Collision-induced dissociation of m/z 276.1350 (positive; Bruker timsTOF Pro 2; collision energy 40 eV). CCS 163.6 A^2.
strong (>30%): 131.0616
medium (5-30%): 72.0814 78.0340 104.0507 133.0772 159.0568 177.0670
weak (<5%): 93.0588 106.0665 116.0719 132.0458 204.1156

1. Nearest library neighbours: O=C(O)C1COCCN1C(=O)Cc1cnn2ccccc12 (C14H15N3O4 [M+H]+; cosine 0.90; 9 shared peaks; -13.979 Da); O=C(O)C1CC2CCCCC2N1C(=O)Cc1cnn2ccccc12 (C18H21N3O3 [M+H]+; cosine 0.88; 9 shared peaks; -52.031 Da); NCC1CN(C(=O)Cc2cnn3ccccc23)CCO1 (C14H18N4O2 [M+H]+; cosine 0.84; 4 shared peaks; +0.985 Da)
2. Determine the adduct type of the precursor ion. [M+H]+
3. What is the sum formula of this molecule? C14H17N3O3
4. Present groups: carboxylic acid, amide, pyridine, pyrazole
5. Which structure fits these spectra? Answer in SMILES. CCN(C(=O)Cc1cnn2ccccc12)C(C)C(=O)O
6. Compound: 2-(N-ethyl-2-{pyrazolo[1,5-a]pyridin-3-yl}acetamido)propanoic acid
